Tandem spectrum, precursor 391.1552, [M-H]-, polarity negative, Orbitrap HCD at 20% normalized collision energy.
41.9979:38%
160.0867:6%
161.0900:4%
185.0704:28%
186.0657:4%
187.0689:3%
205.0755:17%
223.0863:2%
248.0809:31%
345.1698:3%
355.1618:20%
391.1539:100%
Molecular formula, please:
C25H20N4O
Major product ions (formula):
248.0809 C15H10N3O-; 185.0704 C11H9N2O-; 41.9979 CNO-
Substructures:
amide; benzene ring; pyridine; indole
2D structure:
O=C(NCCc1c[nH]c2ccccc12)c1cc(-c2cccnc2)nc2ccccc12
